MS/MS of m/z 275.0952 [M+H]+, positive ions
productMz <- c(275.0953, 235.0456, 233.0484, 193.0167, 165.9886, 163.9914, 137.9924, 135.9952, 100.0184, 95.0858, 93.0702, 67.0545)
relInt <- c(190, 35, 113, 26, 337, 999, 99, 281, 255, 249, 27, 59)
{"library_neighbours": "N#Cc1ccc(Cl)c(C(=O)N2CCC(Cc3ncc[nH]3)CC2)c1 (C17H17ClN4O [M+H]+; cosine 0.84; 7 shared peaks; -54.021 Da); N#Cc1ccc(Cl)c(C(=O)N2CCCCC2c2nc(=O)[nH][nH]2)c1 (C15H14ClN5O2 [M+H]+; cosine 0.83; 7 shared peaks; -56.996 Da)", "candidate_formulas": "C15H15ClN2O (+2.3 ppm), C13H19FOS2 (+6.5 ppm), C8H11F5N4O (+9.6 ppm); 34 CHNOPSFCl formulas within 10 ppm", "formula": "C15H15ClN2O", "smiles": "N#Cc1ccc(Cl)c(C(=O)N2CCCC2C2CC2)c1", "instrument": "Bruker timsTOF Pro 2", "collision_energy": "stepped 20/40/60 eV", "ccs": "161.9"}
